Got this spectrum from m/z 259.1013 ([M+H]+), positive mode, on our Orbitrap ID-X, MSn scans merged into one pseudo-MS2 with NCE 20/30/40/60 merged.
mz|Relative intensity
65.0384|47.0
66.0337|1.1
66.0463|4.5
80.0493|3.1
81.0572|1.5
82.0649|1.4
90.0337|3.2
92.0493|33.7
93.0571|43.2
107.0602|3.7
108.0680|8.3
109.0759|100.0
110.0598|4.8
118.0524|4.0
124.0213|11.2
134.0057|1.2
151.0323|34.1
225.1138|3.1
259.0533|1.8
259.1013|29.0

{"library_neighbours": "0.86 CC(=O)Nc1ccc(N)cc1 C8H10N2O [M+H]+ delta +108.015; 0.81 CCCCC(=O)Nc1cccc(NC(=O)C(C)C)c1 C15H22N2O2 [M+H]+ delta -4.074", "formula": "C13H14N4S", "fragments": "151.0323 C7H7N2S+; 118.0524 C7H6N2+; 109.0759 C6H9N2+; 108.0680 C6H8N2+; 107.0602 C6H7N2+; 93.0571 C6H7N+; 92.0493 C6H6N+; 90.0337 C6H4N+", "groups": "aniline nitrogen, thiol, benzene ring", "smiles": "c1(N)ccc(NC(S)=Nc2ccc(N)cc2)cc1", "name": "1,3-bis(4-aminophenyl)thiourea"}
